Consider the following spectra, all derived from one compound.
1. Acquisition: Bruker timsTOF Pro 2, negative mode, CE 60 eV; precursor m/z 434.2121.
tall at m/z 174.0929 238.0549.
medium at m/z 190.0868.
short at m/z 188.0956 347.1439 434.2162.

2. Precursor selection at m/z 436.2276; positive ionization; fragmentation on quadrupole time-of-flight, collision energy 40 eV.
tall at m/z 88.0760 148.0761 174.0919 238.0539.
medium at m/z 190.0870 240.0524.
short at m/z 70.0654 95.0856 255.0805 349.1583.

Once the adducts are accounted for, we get 435.2194 from 434.2121 as [M-H]-; 435.2203 from 436.2276 as [M+H]+.
Identify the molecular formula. C22H33N3O4S. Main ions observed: from the [M-H]- precursor, 347.1439 C18H23N2O3S-; 238.0549 C11H12NO3S-; 174.0929 C11H12NO-. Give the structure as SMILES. O=S(=O)(NCC1(N2CCOCC2)CCCCC1)c1ccc2c(c1)CCCN2C(C)=O. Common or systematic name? 1-acetyl-N-{[1-(morpholin-4-yl)cyclohexyl]methyl}-1,2,3,4-tetrahydroquinoline-6-sulfonamide.
